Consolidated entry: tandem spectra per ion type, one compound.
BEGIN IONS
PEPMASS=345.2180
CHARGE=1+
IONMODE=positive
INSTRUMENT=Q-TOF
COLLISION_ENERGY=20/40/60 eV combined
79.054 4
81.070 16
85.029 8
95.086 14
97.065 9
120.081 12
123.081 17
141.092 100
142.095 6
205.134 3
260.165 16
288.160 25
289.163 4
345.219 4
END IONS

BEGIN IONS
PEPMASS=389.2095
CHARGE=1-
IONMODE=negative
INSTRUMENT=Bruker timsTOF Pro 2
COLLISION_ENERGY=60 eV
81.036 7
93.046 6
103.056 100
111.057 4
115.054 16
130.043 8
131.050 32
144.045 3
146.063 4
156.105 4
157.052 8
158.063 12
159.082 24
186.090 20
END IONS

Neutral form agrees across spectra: 344.2107 from 345.2180 as [M+H]+; 344.2113 from 389.2095 as [M+HCOO]-.
Question: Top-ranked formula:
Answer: C20H28N2O3
Question: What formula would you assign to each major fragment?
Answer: from the [M+H]+ precursor, 288.160 C17H22NO3+; 260.165 C16H22NO2+; 141.092 C8H13O2+; 123.081 C8H11O+; 81.070 C6H9+
Question: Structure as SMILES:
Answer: O=C(CCC1CCCCO1)NC(Cc1ccccc1)C(=O)NC1CC1
